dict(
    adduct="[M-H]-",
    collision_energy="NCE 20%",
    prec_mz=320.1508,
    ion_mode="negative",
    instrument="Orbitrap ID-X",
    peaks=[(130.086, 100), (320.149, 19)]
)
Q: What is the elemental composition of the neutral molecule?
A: C17H23NO5
Q: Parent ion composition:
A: C17H22NO5-
Q: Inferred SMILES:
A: CCC(C)C(NC(=O)Cc1ccc2c(c1)OCCCO2)C(=O)O
